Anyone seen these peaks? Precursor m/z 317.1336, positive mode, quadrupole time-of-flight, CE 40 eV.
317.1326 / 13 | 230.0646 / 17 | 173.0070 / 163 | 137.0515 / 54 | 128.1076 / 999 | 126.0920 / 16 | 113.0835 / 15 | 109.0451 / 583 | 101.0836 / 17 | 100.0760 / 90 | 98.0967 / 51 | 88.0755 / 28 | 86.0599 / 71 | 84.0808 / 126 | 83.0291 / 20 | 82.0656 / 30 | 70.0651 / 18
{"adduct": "[M+H]+", "candidate_formulas": "C14H21FN2O3S (+2.0 ppm), C22H20S (-7.1 ppm), C12H21ClN6S (+8.3 ppm); 51 CHNOPSFCl formulas within 10 ppm", "formula": "C14H21FN2O3S", "smiles": "Cc1ccc(S(=O)(=O)NC(C)CN2CCOCC2)cc1F"}
